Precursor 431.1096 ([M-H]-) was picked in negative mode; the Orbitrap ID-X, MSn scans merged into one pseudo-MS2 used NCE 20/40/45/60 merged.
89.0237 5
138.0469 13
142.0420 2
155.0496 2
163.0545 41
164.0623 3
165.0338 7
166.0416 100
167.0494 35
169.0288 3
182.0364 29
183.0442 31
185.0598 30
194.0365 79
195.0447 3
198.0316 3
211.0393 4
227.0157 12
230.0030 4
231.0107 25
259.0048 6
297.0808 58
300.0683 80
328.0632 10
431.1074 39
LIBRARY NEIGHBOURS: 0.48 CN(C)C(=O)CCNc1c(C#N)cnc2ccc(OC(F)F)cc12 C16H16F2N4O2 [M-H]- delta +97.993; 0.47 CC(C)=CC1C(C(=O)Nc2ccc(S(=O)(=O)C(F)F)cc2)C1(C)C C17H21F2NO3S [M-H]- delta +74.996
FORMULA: C21H24N2O4S2
SMILES: O=S(=O)(c1ccc2c(c1)Cc1cc(S(=O)(=O)N3CCCC3)ccc1-2)N1CCCC1
NAME: 2,7-bis(pyrrolidin-1-ylsulfonyl)-9H-fluorene
